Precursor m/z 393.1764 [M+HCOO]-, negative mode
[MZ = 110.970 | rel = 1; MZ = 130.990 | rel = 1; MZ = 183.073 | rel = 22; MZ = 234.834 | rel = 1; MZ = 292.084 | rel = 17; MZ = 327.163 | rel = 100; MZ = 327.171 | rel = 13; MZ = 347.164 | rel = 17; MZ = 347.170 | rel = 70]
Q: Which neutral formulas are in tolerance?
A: C15H23F3N4O2 (+2.5 ppm), C14H27F3O6 (+6.4 ppm), C8H20F4N10O (+7.0 ppm), C10H26F2N6O3S (+7.7 ppm), C14H25FN4O5 (-7.8 ppm); 43 CHNOPSFCl formulas within 10 ppm
Q: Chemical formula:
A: C15H23F3N4O2
Q: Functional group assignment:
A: alcohol, urea, piperidine, pyrazole, trifluoromethyl
Q: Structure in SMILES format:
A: C(F)(F)(F)Cn1nc(C)c(C(C)NC(=O)N2CCCC(O)C2)c1C
Q: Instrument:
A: Bruker timsTOF Pro 2
Q: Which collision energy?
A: 20/40/60 eV combined
Q: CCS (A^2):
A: 188.2
